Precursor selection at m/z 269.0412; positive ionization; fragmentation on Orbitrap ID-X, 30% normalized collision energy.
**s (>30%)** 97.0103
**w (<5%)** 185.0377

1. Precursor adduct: [M+H]+
2. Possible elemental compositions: C11H12N2O2S2 (-0.4 ppm), C19H8S (-2.8 ppm), C11H7ClF2N4 (+4.5 ppm); 23 CHNOPSFCl formulas within 5 ppm
3. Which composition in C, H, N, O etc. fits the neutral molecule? C11H12N2O2S2
4. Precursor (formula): C11H13N2O2S2+
5. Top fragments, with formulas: 185.0377 C7H9N2O2S+; 97.0103 C5H5S+
6. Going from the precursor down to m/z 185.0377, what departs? C4H4S
7. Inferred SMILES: COC(=O)c1sc(NCc2ccsc2)nc1C
